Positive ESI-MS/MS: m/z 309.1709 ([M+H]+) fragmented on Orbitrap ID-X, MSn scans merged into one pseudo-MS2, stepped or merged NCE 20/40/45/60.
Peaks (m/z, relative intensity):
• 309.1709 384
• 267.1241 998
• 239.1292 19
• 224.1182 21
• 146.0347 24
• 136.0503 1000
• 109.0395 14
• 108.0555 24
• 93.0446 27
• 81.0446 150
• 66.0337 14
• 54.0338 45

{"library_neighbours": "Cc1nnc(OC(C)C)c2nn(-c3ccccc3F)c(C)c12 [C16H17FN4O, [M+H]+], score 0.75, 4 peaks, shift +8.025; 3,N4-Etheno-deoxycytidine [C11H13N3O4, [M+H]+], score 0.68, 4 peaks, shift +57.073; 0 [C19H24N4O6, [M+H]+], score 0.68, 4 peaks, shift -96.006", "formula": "C18H20N4O", "fragments": "267.1241 C15H15N4O+", "neutral_losses": "C3H6 (propene) to 267.1241", "name": "2-[(3,5-DIMETHYLPHENYL)AMINO]-4-(PROPAN-2-YL)-3H,4H-PYRIDO[3,4-B]PYRAZIN-3-ONE", "smiles": "Cc1cc(C)cc(Nc2nc3ccncc3n(C(C)C)c2=O)c1"}
